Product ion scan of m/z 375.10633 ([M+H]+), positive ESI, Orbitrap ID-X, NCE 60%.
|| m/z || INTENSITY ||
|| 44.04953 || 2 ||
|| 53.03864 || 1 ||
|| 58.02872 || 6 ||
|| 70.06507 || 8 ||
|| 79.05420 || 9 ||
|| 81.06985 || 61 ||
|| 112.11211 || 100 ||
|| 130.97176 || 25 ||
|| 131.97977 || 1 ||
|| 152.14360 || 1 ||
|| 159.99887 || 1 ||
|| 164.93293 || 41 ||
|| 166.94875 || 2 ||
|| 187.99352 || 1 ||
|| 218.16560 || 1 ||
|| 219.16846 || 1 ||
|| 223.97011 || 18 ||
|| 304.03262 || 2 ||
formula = C17H24Cl2N2OS
smiles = CN(C(=O)Cc1cc(Cl)sc1Cl)C1CCCCC1N1CCCC1
